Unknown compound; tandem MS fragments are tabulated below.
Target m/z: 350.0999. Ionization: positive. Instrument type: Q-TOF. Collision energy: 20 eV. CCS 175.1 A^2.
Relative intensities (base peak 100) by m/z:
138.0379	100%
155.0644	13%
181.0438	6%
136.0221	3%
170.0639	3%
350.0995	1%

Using [M+H]+, the arithmetic 350.0999 - 1.0073 gives 349.0926 Da for M.
For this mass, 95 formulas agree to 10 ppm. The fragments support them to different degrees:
C8H12F5N7O3 +1.3 ppm, 100%
C12H16FN3O8 +1.4 ppm, 100%
C14H13F2N7S +1.4 ppm, 100%
C9H21Cl2N5O5 +1.9 ppm, 100%
C16H19N3O2S2 +2.2 ppm, 100%
The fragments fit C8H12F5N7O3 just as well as C16H19N3O2S2, but the true formula is C16H19N3O2S2 (+2.2 ppm, RDBE 9).
Peak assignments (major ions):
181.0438 C8H9N2OS+, loss of C8H11NOS
155.0644 C7H11N2S+, loss of C9H9NO2S
138.0379 C7H8NS+, loss of C9H12N2O2S
136.0221 C7H6NS+, loss of C9H14N2O2S
Pieces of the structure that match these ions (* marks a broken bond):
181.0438 *C(=O)NC(c1nccs1)C1CC1
155.0644 *NC(c1nccs1)C1CC1
138.0379 *C(c1nccs1)C1CC1
136.0221 *C(c1nccs1)C1CC1
We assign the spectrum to 3-[cyclopropyl(1,3-thiazol-2-yl)methyl]-1-[(4-methanesulfinylphenyl)methyl]urea, formula C16H19N3O2S2, SMILES CS(=O)c1ccc(CNC(=O)NC(c2nccs2)C2CC2)cc1.
Isomers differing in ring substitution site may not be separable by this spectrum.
